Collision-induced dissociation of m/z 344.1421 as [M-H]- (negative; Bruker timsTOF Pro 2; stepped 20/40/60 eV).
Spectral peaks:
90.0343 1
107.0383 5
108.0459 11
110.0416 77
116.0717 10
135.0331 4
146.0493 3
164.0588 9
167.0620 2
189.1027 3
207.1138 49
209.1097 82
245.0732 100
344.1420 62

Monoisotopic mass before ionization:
345.1489
Q: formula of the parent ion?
C18H19FN3O3-
Major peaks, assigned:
209.1097 C11H14FN2O-; 207.1138 C11H15N2O2-; 164.0588 C8H8N2O2-; 110.0416 C6H5FN-; 108.0459 C6H6NO-
Peak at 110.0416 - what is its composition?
C6H5FN-
From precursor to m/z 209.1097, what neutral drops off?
C7H5NO2
Write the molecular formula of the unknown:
C18H20FN3O3
Equivalents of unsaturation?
10
Anyone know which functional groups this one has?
amide, benzene ring, pyridine, aryl fluoride
2D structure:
Cc1ccc(C(=O)N(CC(=O)Nc2ccc(F)cc2)C(C)C)c(=O)[nH]1
